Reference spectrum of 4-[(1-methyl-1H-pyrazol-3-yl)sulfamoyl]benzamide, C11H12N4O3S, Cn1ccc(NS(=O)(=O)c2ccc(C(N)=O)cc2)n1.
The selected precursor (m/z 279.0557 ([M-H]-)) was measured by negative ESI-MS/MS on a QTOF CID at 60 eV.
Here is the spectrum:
{"x": [120.045,81.033,93.035,118.030,136.041,199.062,181.052,96.056,117.046,92.051,156.057,142.042,184.006,90.036,89.026], "intensity": [100,58,51,50,35,19,17,12,8,8,6,5,4,4,3], "assignment": ["C7H6NO-","","","C7H4NO-","","","","C4H6N3-","","C6H6N-","","","C7H6NO3S-","C6H4N-",""]}
CCS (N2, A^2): 164.7
